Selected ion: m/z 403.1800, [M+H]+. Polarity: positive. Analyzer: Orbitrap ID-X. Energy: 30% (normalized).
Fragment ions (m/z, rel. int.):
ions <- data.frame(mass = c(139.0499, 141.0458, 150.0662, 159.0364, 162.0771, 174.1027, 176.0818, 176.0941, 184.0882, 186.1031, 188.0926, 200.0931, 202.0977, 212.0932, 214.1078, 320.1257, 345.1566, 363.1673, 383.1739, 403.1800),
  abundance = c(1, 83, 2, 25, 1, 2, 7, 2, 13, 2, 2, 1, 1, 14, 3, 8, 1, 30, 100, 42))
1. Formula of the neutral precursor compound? C18H20F2N8O
2. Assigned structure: n1c(C(F)F)c(C(=O)N2CC3CN(c4ncnc5c4ncn5C)CC3C2)cn1C
